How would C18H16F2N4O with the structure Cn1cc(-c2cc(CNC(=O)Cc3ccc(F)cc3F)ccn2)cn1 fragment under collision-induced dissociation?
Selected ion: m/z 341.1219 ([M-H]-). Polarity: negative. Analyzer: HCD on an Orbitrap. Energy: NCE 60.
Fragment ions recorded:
dominant, >30%: [127.036, 149.028]
intermediate, 5-30%: [134.041, 162.036]
